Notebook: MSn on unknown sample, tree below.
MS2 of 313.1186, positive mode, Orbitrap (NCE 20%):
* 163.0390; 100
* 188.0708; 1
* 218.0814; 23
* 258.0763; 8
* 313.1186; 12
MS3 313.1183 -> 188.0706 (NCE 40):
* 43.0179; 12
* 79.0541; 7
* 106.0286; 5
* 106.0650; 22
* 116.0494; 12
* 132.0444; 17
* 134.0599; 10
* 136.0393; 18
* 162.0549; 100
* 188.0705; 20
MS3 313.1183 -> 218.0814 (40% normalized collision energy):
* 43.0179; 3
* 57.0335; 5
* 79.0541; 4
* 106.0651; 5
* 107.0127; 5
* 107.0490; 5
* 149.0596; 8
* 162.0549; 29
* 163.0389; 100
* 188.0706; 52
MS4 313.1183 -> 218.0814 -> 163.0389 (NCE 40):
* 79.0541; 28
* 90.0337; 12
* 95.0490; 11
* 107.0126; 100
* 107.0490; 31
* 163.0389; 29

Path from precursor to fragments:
C17H17N2O4+ -(C6H7NO2)-> C11H10NO2+
C17H17N2O4+ -(C5H5NO)-> C12H12NO3+ -(C3H5N)-> C9H7O3+
Which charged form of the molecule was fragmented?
[M+H]+
Neutral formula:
C17H16N2O4
Structure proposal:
O=C(c1cccc2c1OCCO2)N1CC(Oc2ccncc2)C1
